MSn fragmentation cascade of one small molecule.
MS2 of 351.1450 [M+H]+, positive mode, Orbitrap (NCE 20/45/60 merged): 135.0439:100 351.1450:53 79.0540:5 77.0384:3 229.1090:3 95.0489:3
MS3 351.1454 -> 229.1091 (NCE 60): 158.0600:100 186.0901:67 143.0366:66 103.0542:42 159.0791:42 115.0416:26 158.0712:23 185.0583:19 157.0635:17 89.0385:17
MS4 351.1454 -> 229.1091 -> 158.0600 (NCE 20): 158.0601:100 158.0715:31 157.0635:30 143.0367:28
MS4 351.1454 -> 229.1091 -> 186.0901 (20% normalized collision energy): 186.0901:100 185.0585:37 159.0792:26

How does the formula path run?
C19H19N4O3+ -(C7H6O2)-> C12H13N4O+ -(C2H3O)-> C10H10N4+
Question: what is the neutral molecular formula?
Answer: C19H18N4O3
Question: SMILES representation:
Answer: O1COc2cc(CNc3cc(-c4cccc(OC)c4)nc(N)n3)ccc21
